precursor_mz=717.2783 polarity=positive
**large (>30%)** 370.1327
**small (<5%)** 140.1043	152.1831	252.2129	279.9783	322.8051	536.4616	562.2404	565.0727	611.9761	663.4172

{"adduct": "[2M+Na]+", "formula": "C18H19F2N3O2", "smiles": "O=C(NCCc1cc(F)ccc1F)c1cc(N2CCOCC2)ccn1", "name": "N-[2-(2,5-difluorophenyl)ethyl]-4-(morpholin-4-yl)pyridine-2-carboxamide", "instrument": "Bruker timsTOF Pro 2", "collision_energy": "20 eV", "ccs": "269.3"}
